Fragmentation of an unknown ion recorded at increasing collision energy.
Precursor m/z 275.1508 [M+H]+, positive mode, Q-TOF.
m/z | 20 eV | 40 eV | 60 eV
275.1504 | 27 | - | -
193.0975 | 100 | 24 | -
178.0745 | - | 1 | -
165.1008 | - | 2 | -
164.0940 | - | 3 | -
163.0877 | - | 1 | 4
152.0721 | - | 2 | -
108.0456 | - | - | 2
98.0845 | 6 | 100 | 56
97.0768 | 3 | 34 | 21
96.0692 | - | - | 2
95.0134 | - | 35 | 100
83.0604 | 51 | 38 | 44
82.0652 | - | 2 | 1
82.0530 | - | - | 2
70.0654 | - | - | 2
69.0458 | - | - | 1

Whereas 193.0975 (C10H13N2O2+) is the most intense fragment under gentle conditions, 95.0134 (C5H3O2+) prevails under harsh ones.
Fragments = 193.0975 C10H13N2O2+; 98.0845 C5H10N2+; 97.0768 C5H9N2+; 95.0134 C5H3O2+; 83.0604 C4H7N2+
Formula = C14H18N4O2
Smiles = CN1CCN(C(=O)c2ccco2)CC1c1nccn1C
